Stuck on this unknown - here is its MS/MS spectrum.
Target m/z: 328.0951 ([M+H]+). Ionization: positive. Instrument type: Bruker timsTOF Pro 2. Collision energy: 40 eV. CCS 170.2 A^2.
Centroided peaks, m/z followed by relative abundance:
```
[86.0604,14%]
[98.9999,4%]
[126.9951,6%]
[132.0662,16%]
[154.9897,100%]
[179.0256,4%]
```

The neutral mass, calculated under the [M+H]+ assumption, is 328.0951 - 1.0073 = 327.0878 Da.
Accurate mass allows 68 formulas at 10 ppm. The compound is C15H18ClNO5 (+1.4 ppm, 7 rings plus double bonds).
Formulas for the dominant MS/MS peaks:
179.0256 C10H8ClO+, loss of C5H11NO4
154.9897 C7H4ClO2+, loss of C8H15NO3
132.0662 C5H10NO3+, loss of C10H9ClO2
126.9951 C6H4ClO+, loss of C9H15NO4
98.9999 C5H4Cl+, loss of C10H15NO5
86.0604 C4H8NO+, loss of C11H11ClO4
Fragments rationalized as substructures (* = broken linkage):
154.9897 *Oc1ccc(Cl)cc1C(*)=O
132.0662 *N1CCOC(C(=O)O)C1
126.9951 *Oc1ccc(Cl)cc1*
86.0604 *C1CN(*)CCO1
Output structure CC(C)Oc1ccc(Cl)cc1C(=O)N1CCOC(C(=O)O)C1, formula C15H18ClNO5.
